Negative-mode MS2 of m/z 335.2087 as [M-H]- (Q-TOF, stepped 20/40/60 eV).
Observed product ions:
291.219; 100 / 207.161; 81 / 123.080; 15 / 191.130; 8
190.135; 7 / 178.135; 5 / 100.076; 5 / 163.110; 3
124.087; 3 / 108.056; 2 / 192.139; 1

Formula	C17H28N4O3
Name	3-methyl-2-(4-{[5-(propan-2-yl)-1H-1,2,4-triazol-3-yl]methyl}piperidine-1-carbonyl)butanoic acid
Smiles	CC(C)c1nc(CC2CCN(C(=O)C(C(=O)O)C(C)C)CC2)n[nH]1
